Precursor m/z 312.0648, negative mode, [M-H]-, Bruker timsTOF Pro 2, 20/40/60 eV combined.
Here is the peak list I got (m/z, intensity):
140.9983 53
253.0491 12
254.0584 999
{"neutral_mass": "313.0717", "candidate_formulas": "C14H16ClNO5 (+1.2 ppm), C16H15N3S2 (+4.3 ppm), C10H9F2N7O3 (-4.5 ppm), C20H11NO3 (-5.8 ppm), C15H11N3O5 (+7.0 ppm); 62 CHNOPSFCl formulas within 10 ppm", "formula": "C14H16ClNO5", "fragments": "254.0584 C12H13ClNO3-", "smiles": "O=C(O)COc1ccc(NC(=O)CC2CCOC2)cc1Cl"}
